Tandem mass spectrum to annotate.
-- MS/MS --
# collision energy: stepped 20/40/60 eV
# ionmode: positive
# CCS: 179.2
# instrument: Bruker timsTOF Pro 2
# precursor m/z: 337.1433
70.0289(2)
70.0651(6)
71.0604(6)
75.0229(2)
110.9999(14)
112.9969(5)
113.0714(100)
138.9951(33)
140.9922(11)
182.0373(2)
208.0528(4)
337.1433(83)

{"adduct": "[M+H]+", "formula": "C16H21ClN4O2", "smiles": "O=C1NCCN1CCN1CCN(C(=O)c2ccccc2Cl)CC1"}
